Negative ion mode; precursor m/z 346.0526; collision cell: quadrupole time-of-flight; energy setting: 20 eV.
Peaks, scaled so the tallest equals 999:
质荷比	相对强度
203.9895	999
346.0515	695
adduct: [M-H]-
formula: C14H18ClNO5S
smiles: Cc1ccc(S(=O)(=O)NCC2(C(=O)O)CCOCC2)cc1Cl
